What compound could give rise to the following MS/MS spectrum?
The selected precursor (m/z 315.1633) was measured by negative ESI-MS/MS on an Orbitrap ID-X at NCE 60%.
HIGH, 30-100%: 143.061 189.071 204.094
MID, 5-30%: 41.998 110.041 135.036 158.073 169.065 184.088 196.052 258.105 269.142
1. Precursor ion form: [M-H]-
2. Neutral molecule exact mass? 316.1699
3. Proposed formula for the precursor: C17H20FN4O-
4. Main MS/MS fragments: 204.094 C11H11FN3-; 196.052 C11H6N3O-; 184.088 C11H10N3-
5. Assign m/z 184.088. C11H10N3-
6. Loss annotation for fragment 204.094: C6H9NO
7. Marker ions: 41.998 = cyanate
8. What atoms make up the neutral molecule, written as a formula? C17H21FN4O
9. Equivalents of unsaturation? 9
10. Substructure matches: amide; tertiary amine; benzene ring; pyrrolidine; pyrazole; aryl fluoride
11. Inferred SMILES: Cc1cc(C)n(-c2ccc(NC(=O)C3CCN(C)C3)cc2F)n1
